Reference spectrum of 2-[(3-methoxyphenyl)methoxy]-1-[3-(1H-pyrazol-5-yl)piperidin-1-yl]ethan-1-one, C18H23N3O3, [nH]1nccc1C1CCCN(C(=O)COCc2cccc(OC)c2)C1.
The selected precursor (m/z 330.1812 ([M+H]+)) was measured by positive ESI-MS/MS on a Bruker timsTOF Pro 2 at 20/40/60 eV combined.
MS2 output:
* (77.039, 7)
* (78.047, 4)
* (91.055, 23)
* (106.042, 3)
* (121.066, 100)
* (208.108, 2)
* (330.182, 23)
Collision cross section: 169.4
